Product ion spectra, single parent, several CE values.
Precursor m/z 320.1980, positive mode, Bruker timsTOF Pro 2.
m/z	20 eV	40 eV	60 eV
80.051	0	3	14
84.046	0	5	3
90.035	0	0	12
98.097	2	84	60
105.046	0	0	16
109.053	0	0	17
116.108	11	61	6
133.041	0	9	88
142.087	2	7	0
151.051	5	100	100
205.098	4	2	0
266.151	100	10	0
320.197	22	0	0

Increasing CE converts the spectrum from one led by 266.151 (C13H20N3O3+) to one led by 151.051 (C7H7N2O2+).
Which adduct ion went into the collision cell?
[M+H]+
Assign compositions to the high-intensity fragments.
266.151 C13H20N3O3+; 151.051 C7H7N2O2+; 133.041 C7H5N2O+; 116.108 C6H14NO+; 109.053 C6H7NO+; 105.046 C6H5N2+; 98.097 C6H12N+; 90.035 C6H4N+
Molecular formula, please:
C17H25N3O3
Proposed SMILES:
CC1CN(C(=O)NCc2ccnc(OCC3CC3)c2)CC(C)O1
